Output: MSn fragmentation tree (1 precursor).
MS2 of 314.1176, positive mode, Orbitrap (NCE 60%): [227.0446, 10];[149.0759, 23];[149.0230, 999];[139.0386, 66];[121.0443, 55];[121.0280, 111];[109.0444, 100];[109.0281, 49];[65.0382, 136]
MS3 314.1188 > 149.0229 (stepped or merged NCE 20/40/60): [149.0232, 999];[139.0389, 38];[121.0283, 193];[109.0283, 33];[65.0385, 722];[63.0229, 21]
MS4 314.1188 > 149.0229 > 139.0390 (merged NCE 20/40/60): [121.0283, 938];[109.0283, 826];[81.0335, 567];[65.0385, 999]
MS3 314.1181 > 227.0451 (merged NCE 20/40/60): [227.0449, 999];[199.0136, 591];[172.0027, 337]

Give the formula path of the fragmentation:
C18H17FNO3+ -(C10H12FN)-> C8H5O3+
1. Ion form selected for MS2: [M+H]+
2. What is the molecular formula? C18H16FNO3
3. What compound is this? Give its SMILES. O=C(NCC1(c2ccc(F)cc2)CC1)c1ccc2c(c1)OCO2
